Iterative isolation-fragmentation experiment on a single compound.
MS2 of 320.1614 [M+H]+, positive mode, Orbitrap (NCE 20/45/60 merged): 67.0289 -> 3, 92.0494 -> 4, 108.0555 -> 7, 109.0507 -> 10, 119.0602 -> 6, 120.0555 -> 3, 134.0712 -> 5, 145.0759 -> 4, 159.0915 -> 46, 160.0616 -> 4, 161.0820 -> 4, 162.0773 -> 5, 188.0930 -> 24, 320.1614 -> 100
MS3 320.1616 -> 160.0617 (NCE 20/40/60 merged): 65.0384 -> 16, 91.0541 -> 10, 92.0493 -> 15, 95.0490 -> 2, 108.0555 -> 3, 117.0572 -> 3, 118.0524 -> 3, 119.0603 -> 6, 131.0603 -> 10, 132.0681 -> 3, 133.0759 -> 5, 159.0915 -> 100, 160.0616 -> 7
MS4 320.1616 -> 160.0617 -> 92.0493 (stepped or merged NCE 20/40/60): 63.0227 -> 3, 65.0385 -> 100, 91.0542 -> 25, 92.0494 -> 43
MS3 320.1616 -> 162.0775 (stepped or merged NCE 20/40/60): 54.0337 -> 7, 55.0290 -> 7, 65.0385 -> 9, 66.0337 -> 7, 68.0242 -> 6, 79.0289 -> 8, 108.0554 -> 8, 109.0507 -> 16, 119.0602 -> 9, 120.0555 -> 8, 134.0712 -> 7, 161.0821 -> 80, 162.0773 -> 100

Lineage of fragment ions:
C17H18N7+ -(C10H12N2)-> C7H6N5+
C17H18N7+ -(C10H10N2)-> C7H8N5+
{"formula": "C17H17N7", "smiles": "Cc1cc(N2CC(n3c(C)nc4ccccc43)C2)n2ncnc2n1"}
